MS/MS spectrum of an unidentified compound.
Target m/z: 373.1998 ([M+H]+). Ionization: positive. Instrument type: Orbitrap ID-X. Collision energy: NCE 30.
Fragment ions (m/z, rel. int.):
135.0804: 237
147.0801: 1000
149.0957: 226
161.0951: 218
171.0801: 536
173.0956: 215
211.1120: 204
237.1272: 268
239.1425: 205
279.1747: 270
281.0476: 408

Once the [M+H]+ adduct is accounted for, M = 373.1998 - 1.0073 = 372.1925 Da.
31 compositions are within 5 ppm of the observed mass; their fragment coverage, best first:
C23H29FOS +0.6 ppm, 89%
C22H28O5 -3.1 ppm, 89%
C15H31ClF2N4S -0.2 ppm, 83%
Coverage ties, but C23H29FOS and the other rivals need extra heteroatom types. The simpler C22H28O5 is right (-3.1 ppm; RDBE 9).
Explaining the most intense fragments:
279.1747 C20H23O+, loss of C2H6O4
237.1272 C17H17O+, loss of C5H12O4
171.0801 C12H11O+, loss of C10H18O4
161.0951 C11H13O+, loss of C11H16O4
149.0957 C10H13O+, loss of C12H16O4
147.0801 C10H11O+, loss of C12H18O4
135.0804 C9H11O+, loss of C13H18O4
Bond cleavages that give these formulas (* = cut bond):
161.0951 *C1CCC2=CC(=O)C=CC2(C)C1*
135.0804 *CCC1=CC(=O)C=CC1(*)C
Final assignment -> meprednisone, C22H28O5, CC1CC2C3CCC4=CC(=O)C=CC4(C)C3C(=O)CC2(C)C1(O)C(=O)CO
Name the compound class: Steroids and steroid derivatives / Hydroxysteroids
